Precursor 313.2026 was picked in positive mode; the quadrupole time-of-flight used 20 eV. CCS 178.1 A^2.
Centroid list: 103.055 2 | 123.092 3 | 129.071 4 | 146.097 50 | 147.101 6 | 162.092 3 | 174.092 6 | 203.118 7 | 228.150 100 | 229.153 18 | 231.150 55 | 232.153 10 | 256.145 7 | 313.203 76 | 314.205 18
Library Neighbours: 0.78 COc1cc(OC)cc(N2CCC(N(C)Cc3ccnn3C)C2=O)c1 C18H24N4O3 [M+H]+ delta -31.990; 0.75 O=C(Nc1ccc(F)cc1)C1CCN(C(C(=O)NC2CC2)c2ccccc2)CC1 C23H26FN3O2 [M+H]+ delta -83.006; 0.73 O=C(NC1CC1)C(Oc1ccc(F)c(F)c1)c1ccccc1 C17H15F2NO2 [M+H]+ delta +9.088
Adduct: [M+H]+
Formula: C18H24N4O
Fragments: 231.150 C14H19N2O+; 228.150 C14H18N3+; 146.097 C10H12N+
Smiles: Cc1cnn(CC(C)NC(C(=O)NC2CC2)c2ccccc2)c1
